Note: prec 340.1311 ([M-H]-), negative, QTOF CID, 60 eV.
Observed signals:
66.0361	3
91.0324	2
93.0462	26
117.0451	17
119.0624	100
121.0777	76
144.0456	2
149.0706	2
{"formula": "C18H19N3O4", "smiles": "O=C(NC(C(=O)O)c1ccc2c(c1)CCO2)c1n[nH]c2c1CCCC2"}
